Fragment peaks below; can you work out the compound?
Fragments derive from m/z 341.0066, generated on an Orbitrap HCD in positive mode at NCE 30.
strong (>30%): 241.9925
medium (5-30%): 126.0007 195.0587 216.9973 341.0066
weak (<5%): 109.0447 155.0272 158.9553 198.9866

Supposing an [M+H]+ ion, M works out to 341.0066 - 1.0073 = 339.9993 Da.
Elemental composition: C12H13BrN4OS, -0.1 ppm, RDBE 8.
Can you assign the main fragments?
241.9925 C8H9BrN3O+, loss of C4H5NS
195.0587 C9H11N2OS+, loss of C3H3BrN2
155.0272 C6H7N2OS+, loss of C6H7BrN2
126.0007 C5H4NOS+, loss of C7H10BrN3
Identified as Cc1ncsc1C(=O)N1CC(Cn2cc(Br)cn2)C1 (molecular formula C12H13BrN4OS).
